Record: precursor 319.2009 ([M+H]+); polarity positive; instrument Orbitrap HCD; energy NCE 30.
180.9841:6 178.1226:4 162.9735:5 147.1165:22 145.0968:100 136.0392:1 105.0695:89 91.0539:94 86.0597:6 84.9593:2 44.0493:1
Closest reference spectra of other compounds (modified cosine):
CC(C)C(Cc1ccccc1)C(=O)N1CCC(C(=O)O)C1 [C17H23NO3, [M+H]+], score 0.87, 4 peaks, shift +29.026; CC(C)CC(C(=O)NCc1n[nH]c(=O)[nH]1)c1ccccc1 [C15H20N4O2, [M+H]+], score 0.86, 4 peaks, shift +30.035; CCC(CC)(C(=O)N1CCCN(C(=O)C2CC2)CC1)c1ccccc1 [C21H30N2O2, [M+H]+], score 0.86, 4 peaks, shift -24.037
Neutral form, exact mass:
318.1943
Formula:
C18H26N2O3
What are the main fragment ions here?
147.1165 C11H15+, 145.0968 C6H13N2O2+, 105.0695 C8H9+, 91.0539 C7H7+, 86.0597 C4H8NO+
Notable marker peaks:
91.0539 = benzyl/tropylium
What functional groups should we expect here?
amide; benzene ring; morpholine
Compound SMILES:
C(=O)(NC)C1CN(C(=O)C(Cc2ccccc2)C(C)C)CCO1
